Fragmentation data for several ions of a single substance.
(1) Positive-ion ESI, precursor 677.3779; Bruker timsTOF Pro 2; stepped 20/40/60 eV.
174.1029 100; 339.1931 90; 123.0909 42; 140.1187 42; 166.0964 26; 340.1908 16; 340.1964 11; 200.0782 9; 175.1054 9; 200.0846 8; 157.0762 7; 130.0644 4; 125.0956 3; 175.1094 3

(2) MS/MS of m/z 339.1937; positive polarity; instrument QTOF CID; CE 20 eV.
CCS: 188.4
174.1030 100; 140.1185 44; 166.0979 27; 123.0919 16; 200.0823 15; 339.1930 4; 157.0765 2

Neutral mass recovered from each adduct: 338.1853 from 677.3779 as [2M+H]+, 338.1864 from 339.1937 as [M+H]+.
Determine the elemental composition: C18H22N6O
Fragment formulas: from the [M+H]+ precursor, 200.0823 C11H10N3O+, 174.1030 C10H12N3+, 166.0979 C8H12N3O+, 140.1185 C7H14N3+, 123.0919 C7H11N2+
Give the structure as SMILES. Cc1cc(CC(C)NC(=O)Nc2cnn(-c3ccccc3)c2C)n[nH]1
